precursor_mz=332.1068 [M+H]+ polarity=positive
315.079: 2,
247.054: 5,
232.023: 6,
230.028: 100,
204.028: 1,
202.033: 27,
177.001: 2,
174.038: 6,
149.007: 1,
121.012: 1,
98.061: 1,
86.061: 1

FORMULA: C16H17N3O3S
FRAGMENTS: 247.054 C12H11N2O2S+; 230.028 C12H8NO2S+; 202.033 C11H8NOS+; 174.038 C10H8NS+
RDBE: 10
SMILES: NC(=O)c1cc(-c2csc(CCN3CCCC3=O)n2)ccc1O
INSTRUMENT: Bruker timsTOF Pro 2
COLLISION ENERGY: 40 eV
CCS: 175.8
